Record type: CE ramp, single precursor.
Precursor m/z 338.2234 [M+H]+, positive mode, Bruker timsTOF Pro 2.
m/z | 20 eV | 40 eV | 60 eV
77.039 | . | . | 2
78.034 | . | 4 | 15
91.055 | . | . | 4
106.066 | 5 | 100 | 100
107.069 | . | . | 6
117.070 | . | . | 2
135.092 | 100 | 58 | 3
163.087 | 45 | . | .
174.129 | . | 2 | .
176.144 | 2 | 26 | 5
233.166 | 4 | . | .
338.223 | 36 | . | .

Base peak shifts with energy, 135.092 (C8H11N2+) first, then 106.066 (C7H8N+) at the top of the ramp.
{"fragments": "176.144 C12H18N+, 163.087 C9H11N2O+, 135.092 C8H11N2+, 106.066 C7H8N+, 78.034 C5H4N+", "formula": "C21H27N3O", "smiles": "CC(NCC(=O)N1CCC(Cc2ccccc2)CC1)c1ccccn1"}
